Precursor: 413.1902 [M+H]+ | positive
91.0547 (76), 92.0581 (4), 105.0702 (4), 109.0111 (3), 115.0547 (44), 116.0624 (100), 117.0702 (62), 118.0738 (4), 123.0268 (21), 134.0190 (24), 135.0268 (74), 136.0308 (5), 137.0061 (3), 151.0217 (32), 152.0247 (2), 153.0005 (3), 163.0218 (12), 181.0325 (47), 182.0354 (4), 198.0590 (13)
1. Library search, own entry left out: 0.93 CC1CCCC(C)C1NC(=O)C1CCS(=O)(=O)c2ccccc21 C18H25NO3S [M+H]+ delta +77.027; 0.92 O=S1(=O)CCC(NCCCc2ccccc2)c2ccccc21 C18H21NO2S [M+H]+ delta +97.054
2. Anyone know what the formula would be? C23H28N2O3S
3. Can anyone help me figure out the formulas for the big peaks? 181.0325 C9H9O2S+; 151.0217 C8H7OS+; 135.0268 C8H7S+; 134.0190 C8H6S+; 117.0702 C9H9+; 116.0624 C9H8+; 115.0547 C9H7+; 91.0547 C7H7+
4. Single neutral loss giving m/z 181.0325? C14H20N2O
5. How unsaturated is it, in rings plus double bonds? 11
6. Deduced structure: O=C(NCC1CS(=O)(=O)c2ccccc21)NC1CCCC(c2ccccc2)CC1
7. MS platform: Bruker timsTOF Pro 2
8. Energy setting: 60 eV
9. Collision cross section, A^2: 195.0
